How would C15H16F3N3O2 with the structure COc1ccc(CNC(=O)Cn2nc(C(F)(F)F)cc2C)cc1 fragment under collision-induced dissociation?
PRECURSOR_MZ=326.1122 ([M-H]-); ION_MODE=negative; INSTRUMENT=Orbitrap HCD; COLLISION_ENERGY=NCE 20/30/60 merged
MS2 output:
m/z 68.9955 / 322 <CF3->, 76.0191 / 25 <C5H2N->, 118.0292 / 52 <C7H4NO->, 123.0363 / 180 <C6H4FN2->, 143.0421 / 938 <C6H5F2N2->, 149.0327 / 149 <C5H4F3N2->, 161.0326 / 22 <C6H4F3N2->, 162.0551 / 26 <C9H8NO2->, 163.0480 / 999 <C6H6F3N2->, 207.0374 / 25, 326.1111 / 698 <C15H15F3N3O2->.
